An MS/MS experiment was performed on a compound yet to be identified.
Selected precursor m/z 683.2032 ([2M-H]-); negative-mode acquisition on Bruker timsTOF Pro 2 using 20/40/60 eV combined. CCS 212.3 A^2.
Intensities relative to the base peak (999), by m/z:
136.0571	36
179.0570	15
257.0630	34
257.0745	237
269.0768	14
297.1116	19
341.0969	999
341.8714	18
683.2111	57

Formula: C15H19FN2O4S
Name: 4-{[4-(cyclopropanesulfonyl)piperazin-1-yl]methyl}-3-fluorobenzoic acid
Smiles: O=C(O)c1ccc(CN2CCN(S(=O)(=O)C3CC3)CC2)c(F)c1
